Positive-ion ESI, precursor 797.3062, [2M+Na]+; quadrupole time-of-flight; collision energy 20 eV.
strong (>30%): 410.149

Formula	C20H22FN3O4
Fragments	410.149 C20H22FN3NaO4+
